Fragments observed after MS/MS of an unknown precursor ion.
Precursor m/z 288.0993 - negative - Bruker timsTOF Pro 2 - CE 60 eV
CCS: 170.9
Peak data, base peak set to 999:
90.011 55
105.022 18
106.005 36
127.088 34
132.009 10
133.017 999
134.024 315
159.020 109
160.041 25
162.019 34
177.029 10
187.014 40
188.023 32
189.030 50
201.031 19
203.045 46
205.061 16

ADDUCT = [M-H]-
FORMULA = C14H15N3O4
GROUPS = amide; lactam; benzene ring
SMILES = CCN(C(=O)c1ccc2oc(=O)[nH]c2c1)C1CCNC1=O
